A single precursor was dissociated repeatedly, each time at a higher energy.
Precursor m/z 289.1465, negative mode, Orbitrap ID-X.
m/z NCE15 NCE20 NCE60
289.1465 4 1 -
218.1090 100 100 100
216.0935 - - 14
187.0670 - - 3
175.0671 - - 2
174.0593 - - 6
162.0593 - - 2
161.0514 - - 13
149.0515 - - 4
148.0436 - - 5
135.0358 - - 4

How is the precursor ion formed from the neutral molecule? [M-H]-. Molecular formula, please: C15H19FN4O. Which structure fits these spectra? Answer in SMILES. CCNC(=O)N1CCC(c2nc3c(F)cccc3[nH]2)CC1.
